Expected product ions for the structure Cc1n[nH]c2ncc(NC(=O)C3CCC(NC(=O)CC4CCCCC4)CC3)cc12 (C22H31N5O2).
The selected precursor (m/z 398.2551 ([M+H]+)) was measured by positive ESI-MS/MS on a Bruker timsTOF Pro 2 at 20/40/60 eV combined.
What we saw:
81.0711;0.04 "C6H9+"
83.0865;0.03 "C6H11+"
97.1021;0.06 "C7H13+"
120.0563;0.03 "C6H6N3+"
126.0922;0.69 "C7H12NO+"
147.0672;0.18 "C7H7N4+"
149.0831;0.54 "C7H9N4+"
175.0623;0.10 "C8H7N4O+"
203.0944;0.04 "C10H11N4O+"
250.1809;0.02 "C15H24NO2+"
256.1567;0.19 "C14H18N5+"
257.1426;0.32
274.1672;0.48 "C14H20N5O+"
398.2565;1.00 "C22H32N5O2+"
Ion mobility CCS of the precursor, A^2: 206.2
